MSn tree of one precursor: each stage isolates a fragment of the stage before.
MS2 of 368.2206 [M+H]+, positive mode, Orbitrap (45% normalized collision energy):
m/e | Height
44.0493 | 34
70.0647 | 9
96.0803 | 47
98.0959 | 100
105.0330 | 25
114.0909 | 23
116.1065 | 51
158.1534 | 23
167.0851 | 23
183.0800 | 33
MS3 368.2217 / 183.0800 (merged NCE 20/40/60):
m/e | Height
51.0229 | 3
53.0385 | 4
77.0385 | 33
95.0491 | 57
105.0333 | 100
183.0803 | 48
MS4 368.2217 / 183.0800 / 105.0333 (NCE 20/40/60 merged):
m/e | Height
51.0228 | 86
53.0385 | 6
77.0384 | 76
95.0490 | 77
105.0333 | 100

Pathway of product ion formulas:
C23H30NO3+, minus C10H19NO2 gives C13H11O+
Write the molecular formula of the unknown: C23H29NO3. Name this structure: Propiverine. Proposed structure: c1ccccc1C(OCCC)(C(=O)OC1CCN(C)CC1)c1ccccc1.
